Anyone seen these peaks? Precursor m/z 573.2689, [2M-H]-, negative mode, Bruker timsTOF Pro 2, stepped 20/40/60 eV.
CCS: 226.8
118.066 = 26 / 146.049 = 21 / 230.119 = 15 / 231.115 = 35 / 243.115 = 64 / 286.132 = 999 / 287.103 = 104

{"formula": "C14H17N5O2", "smiles": "O=C(Nc1cccc(Cc2nn[nH]n2)c1)C1CCCCO1", "name": "N-{3-[(2H-1,2,3,4-tetrazol-5-yl)methyl]phenyl}oxane-2-carboxamide"}
